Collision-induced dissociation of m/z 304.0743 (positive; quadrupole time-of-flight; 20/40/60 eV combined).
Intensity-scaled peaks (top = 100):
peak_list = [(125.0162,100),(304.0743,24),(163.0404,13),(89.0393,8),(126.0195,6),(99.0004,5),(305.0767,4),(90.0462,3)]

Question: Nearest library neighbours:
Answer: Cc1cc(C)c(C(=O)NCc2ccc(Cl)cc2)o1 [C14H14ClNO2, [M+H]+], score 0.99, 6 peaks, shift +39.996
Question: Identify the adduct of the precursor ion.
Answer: [M+H]+
Question: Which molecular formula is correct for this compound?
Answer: C16H14ClNO3
Question: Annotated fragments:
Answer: 163.0404 C9H7O3+; 125.0162 C7H6Cl+; 89.0393 C7H5+
Question: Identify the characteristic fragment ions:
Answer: 125.0162 = chlorobenzyl
Question: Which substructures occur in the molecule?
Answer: ester, amide, methoxy, benzene ring, aryl chloride
Question: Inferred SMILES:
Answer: COC(=O)c1cccc(C(=O)NCc2ccccc2Cl)c1
